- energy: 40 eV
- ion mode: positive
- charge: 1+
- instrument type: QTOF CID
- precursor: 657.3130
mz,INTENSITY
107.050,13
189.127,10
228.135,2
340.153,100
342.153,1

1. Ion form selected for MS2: [2M+Na]+
2. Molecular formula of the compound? C18H23NO4
3. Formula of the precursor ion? C36H46N2NaO8+
4. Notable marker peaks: 107.050 = hydroxybenzyl
5. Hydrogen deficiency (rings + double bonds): 8
6. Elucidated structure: O=C(O)C1(C(=O)NCc2ccc(OC3CCCCC3)cc2)CC1
